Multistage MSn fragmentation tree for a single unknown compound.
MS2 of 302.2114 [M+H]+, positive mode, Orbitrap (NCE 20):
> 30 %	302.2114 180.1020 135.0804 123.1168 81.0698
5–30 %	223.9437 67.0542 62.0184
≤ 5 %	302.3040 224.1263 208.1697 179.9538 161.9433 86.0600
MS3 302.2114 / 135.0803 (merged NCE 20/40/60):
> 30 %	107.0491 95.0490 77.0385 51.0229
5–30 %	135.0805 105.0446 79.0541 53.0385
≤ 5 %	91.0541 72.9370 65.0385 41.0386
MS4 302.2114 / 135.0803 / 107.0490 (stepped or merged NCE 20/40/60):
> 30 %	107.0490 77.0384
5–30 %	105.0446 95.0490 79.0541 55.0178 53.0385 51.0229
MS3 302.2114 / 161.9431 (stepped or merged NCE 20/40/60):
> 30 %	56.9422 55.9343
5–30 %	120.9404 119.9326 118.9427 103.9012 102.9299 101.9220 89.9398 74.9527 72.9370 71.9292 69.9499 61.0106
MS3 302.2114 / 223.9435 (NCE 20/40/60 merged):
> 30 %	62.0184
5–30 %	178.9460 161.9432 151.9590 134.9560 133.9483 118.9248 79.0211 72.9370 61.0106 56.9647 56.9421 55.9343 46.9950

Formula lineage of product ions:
C19H28NO2+, minus C10H17NO gives C9H11O+, minus C2H4 gives C7H7O+
Q: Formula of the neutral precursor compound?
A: C19H27NO2
Q: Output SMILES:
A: CCC(Oc1ccccc1)C(=O)NC(C)C1CC2CCC1C2
